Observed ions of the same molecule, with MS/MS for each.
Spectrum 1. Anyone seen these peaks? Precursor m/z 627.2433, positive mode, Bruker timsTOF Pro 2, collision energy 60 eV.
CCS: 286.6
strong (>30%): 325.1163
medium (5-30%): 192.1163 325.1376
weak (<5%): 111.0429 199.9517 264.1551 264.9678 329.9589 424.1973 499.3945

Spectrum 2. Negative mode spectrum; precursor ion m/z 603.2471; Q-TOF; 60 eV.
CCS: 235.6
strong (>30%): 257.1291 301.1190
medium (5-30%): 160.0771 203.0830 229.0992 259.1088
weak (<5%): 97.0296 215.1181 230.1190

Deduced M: 302.1270 from 627.2433 as [2M+Na]+; 302.1272 from 603.2471 as [2M-H]-.
Empirical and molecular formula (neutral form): C16H18N2O4. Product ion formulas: from the [2M+Na]+ precursor, 325.1163 C16H18N2NaO4+. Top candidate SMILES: CC(=O)N1CCc2cc(C(=O)NC3CC(C(=O)O)C3)ccc21.
